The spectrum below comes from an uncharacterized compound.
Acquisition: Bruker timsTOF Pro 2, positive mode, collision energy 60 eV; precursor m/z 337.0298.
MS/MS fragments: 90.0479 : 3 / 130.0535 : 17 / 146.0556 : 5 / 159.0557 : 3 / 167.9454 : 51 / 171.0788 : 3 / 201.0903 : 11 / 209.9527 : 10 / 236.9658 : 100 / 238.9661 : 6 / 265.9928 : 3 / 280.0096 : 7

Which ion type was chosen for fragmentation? [M+H]+
Which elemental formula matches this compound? C13H13BrN4O2
Structure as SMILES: Cn1c(N2CCNC(=O)C2)nc2ccc(Br)cc2c1=O
What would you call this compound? 6-bromo-3-methyl-2-(3-oxopiperazin-1-yl)-3,4-dihydroquinazolin-4-one
